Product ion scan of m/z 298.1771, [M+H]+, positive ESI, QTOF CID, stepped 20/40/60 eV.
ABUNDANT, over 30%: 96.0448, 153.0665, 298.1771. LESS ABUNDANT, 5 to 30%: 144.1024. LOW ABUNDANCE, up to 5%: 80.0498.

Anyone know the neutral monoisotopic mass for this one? 297.1689. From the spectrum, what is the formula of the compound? C14H23N3O4. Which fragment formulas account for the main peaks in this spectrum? 153.0665 C7H9N2O2+, 144.1024 C7H14NO2+, 96.0448 C5H6NO+. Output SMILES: COCC1CC(OC)CN1Cc1cn(C)c(=O)n(C)c1=O.
